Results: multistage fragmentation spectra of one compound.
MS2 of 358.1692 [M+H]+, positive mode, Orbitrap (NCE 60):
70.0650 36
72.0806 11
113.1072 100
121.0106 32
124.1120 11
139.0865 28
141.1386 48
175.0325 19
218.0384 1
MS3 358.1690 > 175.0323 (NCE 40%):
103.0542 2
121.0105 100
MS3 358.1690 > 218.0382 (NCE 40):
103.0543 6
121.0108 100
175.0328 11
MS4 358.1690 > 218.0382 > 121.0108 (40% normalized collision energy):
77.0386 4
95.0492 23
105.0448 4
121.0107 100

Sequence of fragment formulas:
C18H24N5OS+ -(C9H17N3O)-> C9H7N2S+
C18H24N5OS+ -(C8H16N2)-> C10H8N3OS+
Formula: C18H23N5OS
Smiles: O=C(NCc1nnc(-c2ccccc2)s1)N1CCC(N2CCCC2)C1
